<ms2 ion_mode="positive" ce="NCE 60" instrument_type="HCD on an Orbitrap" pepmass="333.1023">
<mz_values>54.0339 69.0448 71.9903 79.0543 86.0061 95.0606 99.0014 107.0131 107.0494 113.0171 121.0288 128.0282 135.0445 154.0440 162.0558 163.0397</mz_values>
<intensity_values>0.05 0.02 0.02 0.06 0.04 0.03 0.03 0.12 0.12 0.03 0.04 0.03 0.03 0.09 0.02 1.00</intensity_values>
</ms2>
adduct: [M+H]+
formula: C15H16N4O3S
fragments: 163.0397 C9H7O3+, 154.0440 C6H8N3S+, 107.0494 C7H7O+, 107.0131 C6H3O2+, 79.0543 C6H7+
smiles: N1(c2nnc(C)s2)CC(NC(=O)c2cccc3c2OCCO3)C1
